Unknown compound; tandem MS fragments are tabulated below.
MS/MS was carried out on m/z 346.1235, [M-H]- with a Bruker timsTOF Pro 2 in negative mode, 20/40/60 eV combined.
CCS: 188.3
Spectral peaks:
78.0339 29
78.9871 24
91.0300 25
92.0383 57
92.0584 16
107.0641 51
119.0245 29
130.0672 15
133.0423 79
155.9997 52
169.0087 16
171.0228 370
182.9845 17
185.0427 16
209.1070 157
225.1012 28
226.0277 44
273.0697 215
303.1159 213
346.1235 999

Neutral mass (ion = [M-H]-): 346.1235 + 1.0073 = 347.1308 Da.
There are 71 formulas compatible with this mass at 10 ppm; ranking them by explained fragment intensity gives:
C17H21N3O3S +1.2 ppm, 97%
C11H22N7O2PS +4.2 ppm, 95%
C12H22ClN7OS +3.7 ppm, 94%
On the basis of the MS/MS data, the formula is C17H21N3O3S (+1.2 ppm; 9 rings and double bonds).
Observed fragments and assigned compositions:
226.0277 C8H8N3O3S-, loss of C9H12
171.0228 C6H7N2O2S-, loss of C11H13NO
155.9997 C5H4N2O2S-, loss of C12H16NO
92.0383 C5H4N2-, loss of C12H16NO3S
Cleaved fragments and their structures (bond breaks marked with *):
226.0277 *N(C)C(=O)Nc1cc(S(C)(=O)=O)ccn1
171.0228 *Nc1cc(S(C)(=O)=O)ccn1
155.9997 *Nc1cc(S(*)(=O)=O)ccn1
92.0383 *Nc1cc(*)ccn1
With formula C17H21N3O3S, the structure that explains the spectrum is c1cc(S(C)(=O)=O)cc(NC(=O)N(C)Cc2c(C)cccc2C)n1.
